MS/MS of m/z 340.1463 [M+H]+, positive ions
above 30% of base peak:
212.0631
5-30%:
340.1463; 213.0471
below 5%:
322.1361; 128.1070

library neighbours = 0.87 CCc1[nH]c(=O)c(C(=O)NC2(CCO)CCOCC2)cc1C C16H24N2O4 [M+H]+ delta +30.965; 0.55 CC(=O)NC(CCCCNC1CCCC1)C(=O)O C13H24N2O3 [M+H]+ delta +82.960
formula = C16H19F2N3O3
fragments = 212.0631 C9H8F2N3O+
rdbe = 8
smiles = O=C(NC1(CCO)CCOCC1)c1cccc2[nH]c(C(F)F)nc12
instrument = Orbitrap ID-X
collision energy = NCE 15
